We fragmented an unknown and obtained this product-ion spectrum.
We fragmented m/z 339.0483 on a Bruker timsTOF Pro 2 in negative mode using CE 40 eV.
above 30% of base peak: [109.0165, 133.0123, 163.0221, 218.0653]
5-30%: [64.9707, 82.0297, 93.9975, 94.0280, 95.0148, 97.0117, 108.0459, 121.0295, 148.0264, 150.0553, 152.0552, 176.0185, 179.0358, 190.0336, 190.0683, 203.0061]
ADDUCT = [M-H]-
FORMULA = C14H16N2O4S2
NAME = N-cyclopropyl-5-(methylsulfamoyl)-N-[(thiophen-3-yl)methyl]furan-3-carboxamide
SMILES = CNS(=O)(=O)c1cc(C(=O)N(Cc2ccsc2)C2CC2)co1
